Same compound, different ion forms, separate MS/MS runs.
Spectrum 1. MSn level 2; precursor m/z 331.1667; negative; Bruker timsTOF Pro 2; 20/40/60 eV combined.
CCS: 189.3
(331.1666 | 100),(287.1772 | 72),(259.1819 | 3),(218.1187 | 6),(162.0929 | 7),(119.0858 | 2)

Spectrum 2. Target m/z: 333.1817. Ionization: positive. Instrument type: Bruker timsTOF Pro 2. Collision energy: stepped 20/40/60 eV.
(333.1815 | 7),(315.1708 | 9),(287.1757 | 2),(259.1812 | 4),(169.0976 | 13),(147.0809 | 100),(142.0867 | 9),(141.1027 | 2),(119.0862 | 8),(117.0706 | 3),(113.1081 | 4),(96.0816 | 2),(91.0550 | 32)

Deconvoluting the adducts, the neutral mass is 332.1740 from 331.1667 as [M-H]-, 332.1744 from 333.1817 as [M+H]+.
formula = C18H24N2O4
fragments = from the [M-H]- precursor, 287.1772 C17H23N2O2-; 259.1819 C16H23N2O-; 218.1187 C13H16NO2-; 162.0929 C10H12NO-
smiles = CCCc1ccc(C(=O)NC2CCCCN(CC(=O)O)C2=O)cc1
